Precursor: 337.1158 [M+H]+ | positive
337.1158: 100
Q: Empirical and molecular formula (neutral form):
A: C17H15F3N2O2
Q: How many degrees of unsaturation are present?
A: 10
Q: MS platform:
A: Orbitrap ID-X
Q: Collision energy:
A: 20% (normalized)
